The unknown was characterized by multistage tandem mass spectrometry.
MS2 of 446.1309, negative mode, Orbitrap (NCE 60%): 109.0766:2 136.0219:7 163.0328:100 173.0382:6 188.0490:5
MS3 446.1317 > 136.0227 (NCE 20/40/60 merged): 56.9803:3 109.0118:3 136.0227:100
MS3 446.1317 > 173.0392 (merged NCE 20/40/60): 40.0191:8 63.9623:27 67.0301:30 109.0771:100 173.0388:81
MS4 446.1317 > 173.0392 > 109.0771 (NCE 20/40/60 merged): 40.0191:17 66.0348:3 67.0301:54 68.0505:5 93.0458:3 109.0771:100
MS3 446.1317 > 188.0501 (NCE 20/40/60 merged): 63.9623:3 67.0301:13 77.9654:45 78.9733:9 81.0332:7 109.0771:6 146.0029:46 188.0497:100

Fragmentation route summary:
C20H24N5O3S2- -(C13H18N4O3S)-> C7H6NS-
C20H24N5O3S2- -(C14H15N3OS)-> C6H9N2O2S- -(O2S)-> C6H9N2-
C20H24N5O3S2- -(C14H14N2OS)-> C6H10N3O2S-
What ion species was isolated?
[M-H]-
Top-ranked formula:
C20H25N5O3S2
Report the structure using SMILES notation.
Cc1ccc2nc(NC(=O)C3CCN(S(=O)(=O)c4cn(C(C)C)cn4)CC3)sc2c1
Name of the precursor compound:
N-(6-METHYL-1,3-BENZOTHIAZOL-2-YL)-1-{[1-(PROPAN-2-YL)-1H-IMIDAZOL-4-YL]SULFONYL}PIPERIDINE-4-CARBOXAMIDE
